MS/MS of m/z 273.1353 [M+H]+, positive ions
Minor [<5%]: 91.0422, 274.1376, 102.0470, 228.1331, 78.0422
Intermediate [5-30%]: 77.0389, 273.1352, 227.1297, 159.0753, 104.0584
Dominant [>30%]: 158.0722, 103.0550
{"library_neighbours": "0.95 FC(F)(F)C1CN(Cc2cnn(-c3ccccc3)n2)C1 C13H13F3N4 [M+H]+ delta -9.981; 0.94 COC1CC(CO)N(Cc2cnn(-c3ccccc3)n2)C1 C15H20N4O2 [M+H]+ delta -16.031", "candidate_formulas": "C14H16N4O2 (+2.6 ppm), C6H21ClN8S (-6.7 ppm), C11H22F2O3S (+8.3 ppm), C7H21FN6S2 (+10.0 ppm); 20 CHNOPSFCl formulas within 10 ppm", "formula": "C14H16N4O2", "precursor_ion": "C14H17N4O2+", "fragments": "227.1297 C13H15N4+; 158.0722 C9H8N3+; 91.0422 C6H5N+; 77.0389 C6H5+", "neutral_losses": "CH2O2 (formic acid (or H2O + CO)) to 227.1297", "diagnostic_ions": "77.0389 = phenyl", "smiles": "c1cccc(-n2ncc(CN3CCCC3C(=O)O)n2)c1", "instrument": "Bruker timsTOF Pro 2", "collision_energy": "stepped 20/40/60 eV", "ccs": "164.3"}
